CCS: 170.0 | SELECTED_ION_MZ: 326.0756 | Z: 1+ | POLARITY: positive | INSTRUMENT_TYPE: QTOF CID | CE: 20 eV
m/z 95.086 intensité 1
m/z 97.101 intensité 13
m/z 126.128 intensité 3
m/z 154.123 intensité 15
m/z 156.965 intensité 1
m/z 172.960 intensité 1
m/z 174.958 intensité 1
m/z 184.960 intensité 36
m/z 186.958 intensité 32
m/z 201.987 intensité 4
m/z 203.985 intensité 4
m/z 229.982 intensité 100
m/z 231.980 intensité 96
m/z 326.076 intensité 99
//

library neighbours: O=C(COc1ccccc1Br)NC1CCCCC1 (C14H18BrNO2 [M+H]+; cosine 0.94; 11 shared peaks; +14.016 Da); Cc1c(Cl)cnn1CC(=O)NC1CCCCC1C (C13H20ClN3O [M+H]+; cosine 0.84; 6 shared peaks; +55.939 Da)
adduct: [M+H]+
formula: C15H20BrNO2
fragments: 229.982 C8H9BrNO2+; 201.987 C7H9BrNO+; 184.960 C7H6BrO+; 154.123 C9H16NO+; 97.101 C7H13+
smiles: CC1CCC(NC(=O)COc2ccccc2Br)CC1
